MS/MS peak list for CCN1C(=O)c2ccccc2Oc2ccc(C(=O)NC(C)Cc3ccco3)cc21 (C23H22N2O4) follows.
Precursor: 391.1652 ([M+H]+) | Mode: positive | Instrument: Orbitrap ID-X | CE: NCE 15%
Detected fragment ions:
# intense (over 30%)
109.0645; 266.0812; 283.1079
# moderate (5 to 30%)
309.1234; 391.1649
# faint (up to 5%)
81.0696
